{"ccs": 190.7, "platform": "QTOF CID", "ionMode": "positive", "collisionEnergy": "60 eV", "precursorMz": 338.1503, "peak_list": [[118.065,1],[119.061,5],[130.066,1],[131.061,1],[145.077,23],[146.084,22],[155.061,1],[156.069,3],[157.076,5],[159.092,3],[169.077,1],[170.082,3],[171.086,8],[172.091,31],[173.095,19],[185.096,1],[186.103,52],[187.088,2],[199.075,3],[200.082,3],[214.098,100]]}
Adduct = [M+H]+
Neutral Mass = 337.1426
Precursor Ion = C19H20N3O3+
Fragments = 214.098 C12H12N3O+, 186.103 C11H12N3+, 145.077 C9H9N2+
Formula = C19H19N3O3
Rdbe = 12
Groups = amide; methoxy; benzene ring; imidazole
Smiles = COc1ccc(OCC(=O)Nc2cccc(-c3nccn3C)c2)cc1
